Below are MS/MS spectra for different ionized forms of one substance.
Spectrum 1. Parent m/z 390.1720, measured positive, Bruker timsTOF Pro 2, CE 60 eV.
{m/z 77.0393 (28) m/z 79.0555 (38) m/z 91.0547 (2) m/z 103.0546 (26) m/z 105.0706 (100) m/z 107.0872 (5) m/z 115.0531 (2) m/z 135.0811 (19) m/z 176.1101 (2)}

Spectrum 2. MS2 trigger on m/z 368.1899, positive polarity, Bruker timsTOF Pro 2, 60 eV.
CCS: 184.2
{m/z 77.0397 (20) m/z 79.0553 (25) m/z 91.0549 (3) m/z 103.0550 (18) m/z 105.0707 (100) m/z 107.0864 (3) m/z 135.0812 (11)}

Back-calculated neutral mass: 367.1828 from 390.1720 as [M+Na]+, 367.1826 from 368.1899 as [M+H]+.
Formula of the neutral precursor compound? C19H29NO4S
Main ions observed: from the [M+H]+ precursor, 135.0812 C9H11O+, 105.0707 C8H9+, 103.0550 C8H7+, 79.0553 C6H7+, 77.0397 C6H5+
What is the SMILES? COc1ccc(C)cc1CS(=O)(=O)CC(=O)N(C)C1CCCCC1C
